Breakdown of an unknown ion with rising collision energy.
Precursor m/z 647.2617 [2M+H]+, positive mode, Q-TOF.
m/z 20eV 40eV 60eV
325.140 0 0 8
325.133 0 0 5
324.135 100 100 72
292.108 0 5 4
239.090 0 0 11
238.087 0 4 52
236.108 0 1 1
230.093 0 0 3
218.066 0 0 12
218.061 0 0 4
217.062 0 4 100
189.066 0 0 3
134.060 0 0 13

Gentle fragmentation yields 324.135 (C18H18N3O3+) as the main ion, while stronger fragmentation makes 217.062 (C11H9N2O3+) the main ion.
Question: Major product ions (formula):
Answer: 324.135 C18H18N3O3+, 217.062 C11H9N2O3+, 134.060 C8H8NO+
Question: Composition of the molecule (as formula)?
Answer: C18H17N3O3
Question: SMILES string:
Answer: COCc1nnc(-c2cccc(C(=O)N(C)c3ccccc3)c2)o1
